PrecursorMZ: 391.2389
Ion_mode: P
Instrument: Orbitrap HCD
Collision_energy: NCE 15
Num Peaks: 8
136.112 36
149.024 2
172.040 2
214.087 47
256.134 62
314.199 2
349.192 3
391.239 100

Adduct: [M+H]+
Neutral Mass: 390.2307
Precursor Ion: C25H31N2O2+
Formula: C25H30N2O2
Class: Hydroxycinnamic acids and derivatives
Smiles: CC(C)c1cc(C=C(C#N)C(=O)NCCCc2ccccc2)cc(C(C)C)c1O
